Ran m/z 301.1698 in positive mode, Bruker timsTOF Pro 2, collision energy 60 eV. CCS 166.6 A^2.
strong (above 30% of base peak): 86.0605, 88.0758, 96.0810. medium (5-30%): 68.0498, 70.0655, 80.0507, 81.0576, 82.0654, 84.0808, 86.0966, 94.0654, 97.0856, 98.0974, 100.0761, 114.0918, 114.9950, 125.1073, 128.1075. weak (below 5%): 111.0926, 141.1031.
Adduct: [M+H]+
Formula: C13H24N4O2S
Smiles: CCOc1nnc(CN2CCC(N(C)CCO)C2C)s1
